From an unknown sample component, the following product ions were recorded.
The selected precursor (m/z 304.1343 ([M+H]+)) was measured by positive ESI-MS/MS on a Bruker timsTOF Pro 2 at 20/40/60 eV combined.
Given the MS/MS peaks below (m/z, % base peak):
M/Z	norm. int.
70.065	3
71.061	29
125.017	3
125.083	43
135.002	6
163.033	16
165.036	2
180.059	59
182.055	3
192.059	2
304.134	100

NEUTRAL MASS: 303.1266
PRECURSOR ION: C13H18N7S+
FRAGMENTS: 180.059 C8H10N3S+; 163.033 C8H7N2S+; 135.002 C6H3N2S+; 125.083 C5H9N4+
FORMULA: C13H17N7S
SMILES: [nH]1c(CNc2nc(CC)nc3sccc23)nnc1N(C)C
